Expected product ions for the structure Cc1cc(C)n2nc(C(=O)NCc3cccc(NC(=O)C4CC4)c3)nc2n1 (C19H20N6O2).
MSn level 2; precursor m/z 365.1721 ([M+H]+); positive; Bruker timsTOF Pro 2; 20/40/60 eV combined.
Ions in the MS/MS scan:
strong (>30%): 297.147 [C15H17N6O+] 174.092 [C11H12NO+] 365.173 [C19H21N6O2+] 106.065 [C7H8N+] 146.060 [C9H8NO+] 132.045 [C8H6NO+] 131.073 [C9H9N+]
medium (5-30%): 146.097 [C10H12N+] 132.081 [C9H10N+] 91.054 [C7H7+] 130.066 [C9H8N+] 129.070 117.059 [C8H7N+] 77.039 [C6H5+] 128.057 118.065 [C8H8N+] 347.162 [C19H19N6O+] 79.055 [C6H7+] 104.050 [C7H6N+] 159.068 [C8H7N4+]
Collision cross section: 185.6
